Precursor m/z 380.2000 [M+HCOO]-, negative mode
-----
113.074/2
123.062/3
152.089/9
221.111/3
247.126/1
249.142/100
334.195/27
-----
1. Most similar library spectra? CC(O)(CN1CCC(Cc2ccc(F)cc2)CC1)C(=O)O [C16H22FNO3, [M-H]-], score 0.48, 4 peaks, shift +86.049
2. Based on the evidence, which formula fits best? C18H26FN3O2
3. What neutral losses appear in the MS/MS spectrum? CH2O2 (formic acid from the adduct) to 334.195
4. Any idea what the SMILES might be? CC(C)NC(=O)N1CCCC1C(=O)NCCCc1cccc(F)c1
5. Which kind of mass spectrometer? Bruker timsTOF Pro 2
6. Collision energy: stepped 20/40/60 eV
7. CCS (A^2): 192.5
